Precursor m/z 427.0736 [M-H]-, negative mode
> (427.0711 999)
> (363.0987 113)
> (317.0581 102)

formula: C21H18Cl2N4O2
precursor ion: C21H17Cl2N4O2-
smiles: c1cc2nc(-c3c(Cl)c4cc(Cl)ccc4n(C)c3=O)[nH]c2cc1N1CCOCC1
name: 4,6-dichloro-1-methyl-3-[5-(4-morpholinyl)-1H-benzimidazol-2-yl]-2(1H)-quinolinone
instrument: Orbitrap ID-X
collision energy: stepped or merged NCE 20/45/60
